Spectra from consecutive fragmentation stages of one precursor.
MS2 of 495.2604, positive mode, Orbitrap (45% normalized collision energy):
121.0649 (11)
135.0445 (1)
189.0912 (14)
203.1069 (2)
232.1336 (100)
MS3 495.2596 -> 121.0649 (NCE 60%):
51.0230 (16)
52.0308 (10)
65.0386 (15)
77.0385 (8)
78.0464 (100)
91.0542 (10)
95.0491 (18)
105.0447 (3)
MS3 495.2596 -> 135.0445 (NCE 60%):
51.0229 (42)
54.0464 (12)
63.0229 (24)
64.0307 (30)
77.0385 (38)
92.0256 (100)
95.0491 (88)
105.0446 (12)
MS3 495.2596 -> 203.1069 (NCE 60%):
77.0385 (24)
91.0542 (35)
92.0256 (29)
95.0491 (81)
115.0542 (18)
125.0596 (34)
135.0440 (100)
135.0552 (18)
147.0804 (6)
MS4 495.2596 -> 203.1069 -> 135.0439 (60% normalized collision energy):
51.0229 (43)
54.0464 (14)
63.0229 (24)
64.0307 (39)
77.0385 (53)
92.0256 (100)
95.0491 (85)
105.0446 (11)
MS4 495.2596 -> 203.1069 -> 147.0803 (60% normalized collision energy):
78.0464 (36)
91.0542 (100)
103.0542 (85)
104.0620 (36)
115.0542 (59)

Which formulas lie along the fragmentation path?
C27H35N4O5+ -(C19H26N4O4)-> C8H9O+
C27H35N4O5+ -(C19H28N4O3)-> C8H7O2+
C27H35N4O5+ -(C14H20N4O3)-> C13H15O2+ -(C5H8)-> C8H7O2+
C27H35N4O5+ -(C14H20N4O3)-> C13H15O2+ -(C3H4O)-> C10H11O+
Precursor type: [M+H]+. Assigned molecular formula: C27H34N4O5. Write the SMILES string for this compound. COc1ccc(C(=O)C2CCN(CC(=O)N(Cc3nc4c(c(=O)[nH]3)COCC4)CC3CC3)CC2)cc1. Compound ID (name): NVP-TNKS656.
